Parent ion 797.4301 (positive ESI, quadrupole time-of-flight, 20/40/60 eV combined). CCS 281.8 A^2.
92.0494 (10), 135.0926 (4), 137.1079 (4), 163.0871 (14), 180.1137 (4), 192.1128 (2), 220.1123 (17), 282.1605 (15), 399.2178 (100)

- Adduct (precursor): [2M+H]+
- Exact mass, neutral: 398.2107
- What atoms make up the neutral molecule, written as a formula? C25H26N4O
- What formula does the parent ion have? C50H53N8O2+
- Give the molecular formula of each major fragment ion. 399.2178 C25H27N4O+, 282.1605 C17H20N3O+, 220.1123 C16H14N+, 180.1137 C9H14N3O+, 163.0871 C9H11N2O+, 137.1079 C8H13N2+, 135.0926 C8H11N2+, 92.0494 C6H6N+
- Compound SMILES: CCN(Cc1ccncc1)C(=O)NCC(c1ccccc1)c1c[nH]c2ccccc12
- Name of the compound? 3-ethyl-1-[2-(1H-indol-3-yl)-2-phenylethyl]-3-[(pyridin-4-yl)methyl]urea
